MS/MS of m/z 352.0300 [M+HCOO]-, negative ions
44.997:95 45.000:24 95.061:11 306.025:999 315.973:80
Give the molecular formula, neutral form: C13H14BrN3O
Give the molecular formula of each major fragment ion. 306.025 C13H13BrN3O-
What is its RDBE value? 8
Best-matching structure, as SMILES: CCn1cc(C(=O)Nc2ccc(Br)c(C)c2)cn1
Instrument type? Orbitrap ID-X
CE: NCE 15
